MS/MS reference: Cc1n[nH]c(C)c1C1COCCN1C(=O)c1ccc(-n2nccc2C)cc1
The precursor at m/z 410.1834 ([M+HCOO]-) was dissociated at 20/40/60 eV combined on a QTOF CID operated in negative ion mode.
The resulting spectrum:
- +++, above 30% of base peak: 137.072 [C7H9N2O-],364.179 [C20H22N5O2-]
- ++, 5-30%: 136.063
- +, below 5%: 96.043,97.049,107.062 [C6H7N2-]
